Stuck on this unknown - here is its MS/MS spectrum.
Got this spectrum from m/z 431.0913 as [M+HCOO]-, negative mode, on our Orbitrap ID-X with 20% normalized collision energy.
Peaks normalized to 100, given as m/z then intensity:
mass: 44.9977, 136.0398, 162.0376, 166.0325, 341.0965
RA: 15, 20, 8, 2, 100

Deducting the [M+HCOO]- adduct from the precursor gives 431.0913 - 44.9982 = 386.0931 Da.
91 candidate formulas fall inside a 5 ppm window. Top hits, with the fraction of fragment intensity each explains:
C11H13F2N10O2P +0.6 ppm, 100%
C14H19ClN6O3S +0.8 ppm, 100%
C19H18N2O5S -1.4 ppm, 100%
C15H14F4N6S -1.5 ppm, 100%
Both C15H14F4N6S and C19H18N2O5S rationalize the MS/MS pattern to the same extent, and the correct formula is C19H18N2O5S (-1.4 ppm, RDBE 12).
Working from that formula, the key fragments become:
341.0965 C18H17N2O3S-, loss of C2H2O4
162.0376 C9H8NS-, loss of C11H11NO7
136.0398 C7H6NO2-, loss of C13H13NO5S
44.9977 CHO2-, loss of C19H18N2O5S
Fragment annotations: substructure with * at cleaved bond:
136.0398 *N(*)c1ccc2c(c1)OCO2
Record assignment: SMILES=N(CC1CN(c2ccc3c(c2)OCO3)C(=O)O1)C(=O)c1ccccc1SC; formula=C19H18N2O5S
